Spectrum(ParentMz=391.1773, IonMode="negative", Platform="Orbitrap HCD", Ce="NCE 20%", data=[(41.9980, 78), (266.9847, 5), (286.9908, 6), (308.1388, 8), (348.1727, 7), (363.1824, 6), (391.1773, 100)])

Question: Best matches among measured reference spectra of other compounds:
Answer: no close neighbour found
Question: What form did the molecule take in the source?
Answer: [M-H]-
Question: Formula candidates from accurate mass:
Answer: C22H24N4O3 (-0.7 ppm), C17H25ClN8O (+1.5 ppm), C16H25N8O2P (+2.0 ppm), C17H32F4OS2 (+3.8 ppm), C20H29N2O4P (-4.9 ppm); 46 CHNOPSFCl formulas within 5 ppm
Question: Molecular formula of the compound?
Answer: C22H24N4O3
Question: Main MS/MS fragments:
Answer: 348.1727 C21H22N3O2-, 308.1388 C18H18N3O2-, 41.9980 CNO-
Question: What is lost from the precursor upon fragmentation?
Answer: CHNO (isocyanic acid) to 348.1727
Question: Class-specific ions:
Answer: 41.9980 = cyanate
Question: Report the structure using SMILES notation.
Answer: c1cc(C(=O)NC2CC2)ccc1CN(C)C(=O)c1cccc(N2CCNC2=O)c1
